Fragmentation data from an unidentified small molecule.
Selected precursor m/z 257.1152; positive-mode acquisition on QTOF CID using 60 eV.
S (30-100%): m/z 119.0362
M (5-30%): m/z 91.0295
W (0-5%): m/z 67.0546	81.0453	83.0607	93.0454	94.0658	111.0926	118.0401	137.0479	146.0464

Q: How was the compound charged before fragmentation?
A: [M+H]+
Q: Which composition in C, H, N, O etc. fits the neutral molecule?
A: C12H12N6O
Q: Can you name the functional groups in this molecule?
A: amide, nitrile, pyridine
Q: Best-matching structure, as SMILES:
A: N#CC1CCC(NC(=O)c2ccc3[nH]nnc3n2)C1
